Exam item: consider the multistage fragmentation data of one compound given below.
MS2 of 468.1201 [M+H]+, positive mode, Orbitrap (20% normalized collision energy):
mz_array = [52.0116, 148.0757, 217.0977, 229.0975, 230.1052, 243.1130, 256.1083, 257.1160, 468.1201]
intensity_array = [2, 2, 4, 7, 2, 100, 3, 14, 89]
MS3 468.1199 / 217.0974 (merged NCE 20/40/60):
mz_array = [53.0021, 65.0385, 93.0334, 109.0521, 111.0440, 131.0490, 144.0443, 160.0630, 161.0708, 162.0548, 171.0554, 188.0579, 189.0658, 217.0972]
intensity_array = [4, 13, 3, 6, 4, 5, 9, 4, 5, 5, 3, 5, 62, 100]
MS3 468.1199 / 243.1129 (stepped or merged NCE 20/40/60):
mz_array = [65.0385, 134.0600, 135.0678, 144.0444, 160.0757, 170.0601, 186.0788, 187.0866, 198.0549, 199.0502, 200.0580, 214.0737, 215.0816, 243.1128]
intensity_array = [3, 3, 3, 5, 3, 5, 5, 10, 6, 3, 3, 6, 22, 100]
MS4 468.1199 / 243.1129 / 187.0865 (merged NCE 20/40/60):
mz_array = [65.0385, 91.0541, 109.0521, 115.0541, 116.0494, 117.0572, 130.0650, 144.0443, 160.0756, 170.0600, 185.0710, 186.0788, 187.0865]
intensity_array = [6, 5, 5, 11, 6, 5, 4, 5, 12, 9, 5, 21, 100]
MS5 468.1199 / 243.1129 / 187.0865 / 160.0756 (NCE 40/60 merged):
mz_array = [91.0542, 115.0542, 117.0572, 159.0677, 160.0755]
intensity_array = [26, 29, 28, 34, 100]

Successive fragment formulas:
C21H21F3N3O4S+, minus C9H8F3NO2S gives C12H13N2O2+
C21H21F3N3O4S+, minus C7H6F3NO2S gives C14H15N2O2+, minus C3H4O gives C11H11N2O+, minus CHN gives C10H10NO+
1. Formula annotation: C21H20F3N3O4S
2. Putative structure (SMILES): CCOc1ccc(-c2ccc(=O)n(CCNS(=O)(=O)c3ccccc3C(F)(F)F)n2)cc1
